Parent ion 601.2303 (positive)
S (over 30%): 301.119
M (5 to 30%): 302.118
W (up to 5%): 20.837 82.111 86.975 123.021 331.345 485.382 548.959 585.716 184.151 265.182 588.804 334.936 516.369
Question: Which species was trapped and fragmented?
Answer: [2M+H]+
Question: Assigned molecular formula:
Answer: C16H16N2O4
Question: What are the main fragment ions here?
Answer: 301.119 C16H17N2O4+
Question: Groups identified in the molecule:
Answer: carboxylic acid; amide; benzene ring; pyridine; pyrrolidine
Question: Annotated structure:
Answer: c12ccccc1c(=O)ccn2CC(=O)N1CCC(C(=O)O)C1
Question: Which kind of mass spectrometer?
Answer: Bruker timsTOF Pro 2
Question: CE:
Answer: 60 eV
Question: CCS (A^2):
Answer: 280.3
